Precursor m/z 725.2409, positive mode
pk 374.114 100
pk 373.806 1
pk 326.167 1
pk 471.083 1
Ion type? [2M+Na]+. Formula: C16H21N3O4S. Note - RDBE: 8. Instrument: Bruker timsTOF Pro 2. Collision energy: 20 eV. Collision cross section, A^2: 263.8.
